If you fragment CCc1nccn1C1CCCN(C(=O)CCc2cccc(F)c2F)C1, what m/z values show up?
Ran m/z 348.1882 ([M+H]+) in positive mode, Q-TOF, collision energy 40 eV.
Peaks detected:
strong (>30%): 84.0819
medium (5-30%): 141.0520 252.1201
weak (<5%): 97.0775
Collision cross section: 175.3
